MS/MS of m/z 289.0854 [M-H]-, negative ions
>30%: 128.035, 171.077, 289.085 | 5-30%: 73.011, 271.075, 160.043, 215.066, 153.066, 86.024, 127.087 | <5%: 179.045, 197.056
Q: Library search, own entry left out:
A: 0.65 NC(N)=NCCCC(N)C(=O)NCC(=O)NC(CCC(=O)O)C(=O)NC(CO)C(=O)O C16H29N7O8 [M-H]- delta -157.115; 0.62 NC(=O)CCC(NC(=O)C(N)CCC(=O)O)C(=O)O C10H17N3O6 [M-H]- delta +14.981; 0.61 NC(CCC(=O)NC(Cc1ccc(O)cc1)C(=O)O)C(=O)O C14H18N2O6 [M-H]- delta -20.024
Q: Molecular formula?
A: C11H18N2O5S
Q: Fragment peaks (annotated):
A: 271.075 C11H15N2O4S-; 171.077 C7H11N2O3-; 160.043 C6H10NO2S-; 128.035 C5H6NO3-; 73.011 C3H5S-
Q: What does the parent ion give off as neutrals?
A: H2O (water) to 271.075; C5H7NO3 (pyroglutamic acid) to 160.043
Q: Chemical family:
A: Organic acids and derivatives / Carboxylic acids and derivatives
Q: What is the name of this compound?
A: gamma-Glutamyl-S-allylcysteine
Q: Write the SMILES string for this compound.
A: C=CCSCC(NC(=O)CCC(N)C(=O)O)C(=O)O
Q: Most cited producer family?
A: Amaryllidaceae
Q: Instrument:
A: Orbitrap ID-X
Q: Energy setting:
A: NCE 15%
